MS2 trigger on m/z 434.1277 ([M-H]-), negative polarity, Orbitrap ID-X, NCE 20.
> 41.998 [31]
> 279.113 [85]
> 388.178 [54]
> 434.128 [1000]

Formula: C24H22ClN3O3. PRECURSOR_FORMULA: C24H21ClN3O3-. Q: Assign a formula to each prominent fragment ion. 279.113 C17H15N2O2-, 41.998 CNO-. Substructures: amide; benzene ring; aryl chloride. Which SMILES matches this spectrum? N(CCNC(=O)c1ccccc1Cl)C(=O)c1ccc(NC(=O)c2ccc(C)cc2)cc1.
